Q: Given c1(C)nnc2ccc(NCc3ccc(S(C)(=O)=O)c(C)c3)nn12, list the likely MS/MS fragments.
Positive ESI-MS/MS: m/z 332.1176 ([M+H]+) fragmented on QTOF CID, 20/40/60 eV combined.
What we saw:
155.1189 100
218.1050 83
332.1182 50 C15H18N5O2S+
112.0761 47
121.0653 33
201.0786 33
92.0497 26
137.0164 23
253.1354 12
103.0544 11 C8H7+
84.0805 11
91.0545 8 C7H7+
CCS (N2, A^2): 184.1
